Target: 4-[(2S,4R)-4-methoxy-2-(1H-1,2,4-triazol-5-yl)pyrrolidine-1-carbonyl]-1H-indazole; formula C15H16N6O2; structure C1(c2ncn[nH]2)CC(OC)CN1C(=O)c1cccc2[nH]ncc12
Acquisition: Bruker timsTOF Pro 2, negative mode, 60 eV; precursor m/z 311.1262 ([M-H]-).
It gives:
M/Z,Height
81.0331,68
89.0261,66
92.0139,46
93.0202,37
94.0402,272
106.0416,183
107.0489,100
108.0204,44
108.0565,263
115.0291,127
116.0377,118
117.0447,999
118.0406,191
119.0371,61
132.0654,44
133.0522,238
135.0421,38
142.0404,110
160.0540,65
205.0703,28
Ion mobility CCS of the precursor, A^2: 186.6
